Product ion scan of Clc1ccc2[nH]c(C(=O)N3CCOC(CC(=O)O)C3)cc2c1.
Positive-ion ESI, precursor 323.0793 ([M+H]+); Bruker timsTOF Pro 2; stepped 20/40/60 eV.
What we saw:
86.0605 | 6 = C4H8NO+; 123.0002 | 36; 128.0711 | 15 = C6H10NO2+; 146.0819 | 14 = C6H12NO3+; 150.0110 | 26 = C8H5ClN+; 178.0058 | 100 = C9H5ClNO+; 305.0695 | 4 = C15H14ClN2O3+; 323.0801 | 6 = C15H16ClN2O4+
CCS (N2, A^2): 170.9
